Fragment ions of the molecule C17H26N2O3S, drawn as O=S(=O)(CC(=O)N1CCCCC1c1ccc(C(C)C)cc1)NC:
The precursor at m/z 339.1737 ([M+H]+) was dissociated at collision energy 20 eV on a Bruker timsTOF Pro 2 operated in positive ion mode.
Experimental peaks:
+++ (> 30 %) | 187.1489 / 308.1319
++ (5–30 %) | 96.0819 / 133.1019 / 145.1018 / 153.0336 / 228.1754 / 244.1706
